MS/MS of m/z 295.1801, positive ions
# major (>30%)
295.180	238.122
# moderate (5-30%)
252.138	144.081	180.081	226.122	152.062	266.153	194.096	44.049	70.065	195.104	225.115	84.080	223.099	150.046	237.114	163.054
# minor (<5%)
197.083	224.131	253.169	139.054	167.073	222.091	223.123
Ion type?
[M+H]+
What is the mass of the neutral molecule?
294.1732
Proposed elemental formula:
C19H22N2O
RDBE:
10
What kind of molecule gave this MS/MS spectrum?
Alkaloids and derivatives > Eburnan-type alkaloids
NP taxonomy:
Alkaloids > Tryptophan alkaloids > Aspidosperma type
Key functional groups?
tertiary amine, benzene ring, indole, piperidine
Identity:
eburnamonine
Best-matching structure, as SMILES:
CCC12CCCN3CCc4c(n(c5ccccc45)C(=O)C1)C32
Natural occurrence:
Kopsia griffithii, Kopsia pauciflora, Kopsia larutensis, Kopsia dasyrachis, among others
Instrument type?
Orbitrap ID-X, MSn scans merged into one pseudo-MS2
Energy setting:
merged NCE 20/40/45/60
